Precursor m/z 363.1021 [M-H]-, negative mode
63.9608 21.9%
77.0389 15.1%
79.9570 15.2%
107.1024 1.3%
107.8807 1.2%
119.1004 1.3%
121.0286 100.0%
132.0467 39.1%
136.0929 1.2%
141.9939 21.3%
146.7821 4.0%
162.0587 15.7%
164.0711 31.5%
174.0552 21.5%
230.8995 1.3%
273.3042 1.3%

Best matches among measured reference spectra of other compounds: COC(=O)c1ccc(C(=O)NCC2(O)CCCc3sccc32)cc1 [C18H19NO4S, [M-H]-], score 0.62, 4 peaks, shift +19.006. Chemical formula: C17H20N2O5S. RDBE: 9. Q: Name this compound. 1-(4-benzoylmorpholin-2-yl)-N-[(furan-2-yl)methyl]methanesulfonamide. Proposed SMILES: O=C(c1ccccc1)N1CCOC(CS(=O)(=O)NCc2ccco2)C1. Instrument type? Bruker timsTOF Pro 2. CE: 60 eV. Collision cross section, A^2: 192.5.
